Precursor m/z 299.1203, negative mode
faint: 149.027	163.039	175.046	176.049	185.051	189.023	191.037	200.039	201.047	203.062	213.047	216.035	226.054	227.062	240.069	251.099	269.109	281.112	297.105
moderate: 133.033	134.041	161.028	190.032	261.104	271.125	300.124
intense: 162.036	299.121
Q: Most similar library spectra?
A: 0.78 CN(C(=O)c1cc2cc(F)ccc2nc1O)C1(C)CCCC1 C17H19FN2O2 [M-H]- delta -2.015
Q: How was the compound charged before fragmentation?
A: [M-H]-
Q: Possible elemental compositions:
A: C17H17FN2O2 (+0.6 ppm), C7H18F2N8OS (-5.5 ppm), C13H26Cl2O3 (+5.6 ppm), C12H20N4O3S (+6.5 ppm); 37 CHNOPSFCl formulas within 10 ppm
Q: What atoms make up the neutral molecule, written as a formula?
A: C17H17FN2O2
Q: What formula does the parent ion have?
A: C17H16FN2O2-
Q: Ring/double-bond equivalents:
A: 10
Q: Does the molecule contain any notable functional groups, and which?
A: amide, benzene ring, pyridine, pyrrolidine, aryl fluoride
Q: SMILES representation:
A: C1CCC2CN(C(=O)c3cc4cc(F)ccc4nc3O)CC12
Q: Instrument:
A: Bruker timsTOF Pro 2
Q: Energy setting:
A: 40 eV
Q: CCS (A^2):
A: 171.8
